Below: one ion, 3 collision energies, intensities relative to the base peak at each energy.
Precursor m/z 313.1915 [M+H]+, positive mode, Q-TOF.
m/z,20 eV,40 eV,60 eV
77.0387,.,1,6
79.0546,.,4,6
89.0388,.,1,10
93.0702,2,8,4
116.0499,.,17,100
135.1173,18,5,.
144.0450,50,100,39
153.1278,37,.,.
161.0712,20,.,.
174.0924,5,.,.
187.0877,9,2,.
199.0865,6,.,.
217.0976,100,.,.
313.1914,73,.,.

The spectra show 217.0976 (C12H13N2O2+) as the strongest signal at low energy, with 116.0499 (C8H6N+) taking its place at high energy.
For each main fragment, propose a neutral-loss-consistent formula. 217.0976 C12H13N2O2+; 161.0712 C9H9N2O+; 153.1278 C10H17O+; 144.0450 C9H6NO+; 135.1173 C10H15+; 116.0499 C8H6N+
Write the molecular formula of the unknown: C19H24N2O2
Give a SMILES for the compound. C(=O)(NC1CCOC2(CCCCC2)C1)c1cccc2cc[nH]c12
What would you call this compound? N-{1-oxaspiro[5.5]undecan-4-yl}-1H-indole-7-carboxamide
